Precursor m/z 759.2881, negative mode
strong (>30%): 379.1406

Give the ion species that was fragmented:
[2M-H]-
Identify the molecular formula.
C20H20N4O4
Precursor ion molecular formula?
C40H39N8O8-
Instrument:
Bruker timsTOF Pro 2
Collision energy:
20 eV
Collision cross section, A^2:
275.1
